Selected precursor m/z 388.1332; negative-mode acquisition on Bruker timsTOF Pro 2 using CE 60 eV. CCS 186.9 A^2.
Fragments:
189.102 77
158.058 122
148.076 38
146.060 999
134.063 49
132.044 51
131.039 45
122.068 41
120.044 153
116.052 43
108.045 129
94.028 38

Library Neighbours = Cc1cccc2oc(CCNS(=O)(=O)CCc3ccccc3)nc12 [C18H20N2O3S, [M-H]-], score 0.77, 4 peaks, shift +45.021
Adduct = [M+HCOO]-
Formula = C18H21N3O2S
Rdbe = 10
Smiles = C(NC(=O)N1CC2CC(C1)c1cccc(=O)n1C2)c1cscc1C
